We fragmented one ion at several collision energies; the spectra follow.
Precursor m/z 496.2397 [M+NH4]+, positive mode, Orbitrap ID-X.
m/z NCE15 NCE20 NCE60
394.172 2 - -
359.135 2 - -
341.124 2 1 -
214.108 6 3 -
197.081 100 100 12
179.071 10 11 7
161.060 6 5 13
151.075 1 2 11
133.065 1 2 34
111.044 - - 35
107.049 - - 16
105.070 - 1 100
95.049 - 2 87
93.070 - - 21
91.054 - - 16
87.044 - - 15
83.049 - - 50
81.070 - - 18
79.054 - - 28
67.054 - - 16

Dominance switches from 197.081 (C10H13O4+) to 105.070 (C8H9+) across the collision energy range.
Q: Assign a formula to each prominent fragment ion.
197.081 C10H13O4+; 179.071 C10H11O3+; 161.060 C10H9O2+; 151.075 C9H11O2+; 133.065 C9H9O+; 111.044 C6H7O2+; 107.049 C7H7O+; 105.070 C8H9+
What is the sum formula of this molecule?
C21H34O12
What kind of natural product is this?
Terpenoids / Monoterpenoids
Name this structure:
Kanokoside B
Which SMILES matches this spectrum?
CC(C)CC(=O)OC1OC=C(COC2OC(CO)C(O)C(O)C2O)C2CC(O)C(O)(CO)C12
